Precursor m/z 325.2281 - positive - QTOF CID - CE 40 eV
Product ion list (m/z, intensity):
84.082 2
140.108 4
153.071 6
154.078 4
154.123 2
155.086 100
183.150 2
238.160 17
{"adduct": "[M+H]+", "neutral_mass": "324.2202", "formula": "C21H28N2O", "fragments": "238.160 C17H20N+; 155.086 C12H11+; 153.071 C12H9+", "smiles": "CC(C)C(=O)NC1CCN(CCc2ccc3ccccc3c2)CC1"}
